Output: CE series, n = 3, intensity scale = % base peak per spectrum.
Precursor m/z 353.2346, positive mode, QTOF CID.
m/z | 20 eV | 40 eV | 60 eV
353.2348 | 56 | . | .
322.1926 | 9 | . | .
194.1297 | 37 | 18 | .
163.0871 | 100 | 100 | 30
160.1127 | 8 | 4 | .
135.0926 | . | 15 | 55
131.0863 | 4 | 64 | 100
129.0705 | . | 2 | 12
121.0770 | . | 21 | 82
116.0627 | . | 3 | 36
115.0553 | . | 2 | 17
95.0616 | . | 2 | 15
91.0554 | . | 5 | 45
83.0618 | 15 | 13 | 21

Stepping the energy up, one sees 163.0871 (C9H11N2O+) lose its lead to 131.0863 (C10H11+).
1. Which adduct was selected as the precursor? [M+H]+
2. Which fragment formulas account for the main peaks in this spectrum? 194.1297 C10H16N3O+; 163.0871 C9H11N2O+; 135.0926 C8H11N2+; 131.0863 C10H11+; 129.0705 C10H9+; 121.0770 C7H9N2+; 116.0627 C9H8+; 115.0553 C9H7+
3. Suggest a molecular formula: C21H28N4O
4. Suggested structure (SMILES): CN1C(=O)CCC(CNCc2cccc(C3CC3)c2)C1c1nccn1C
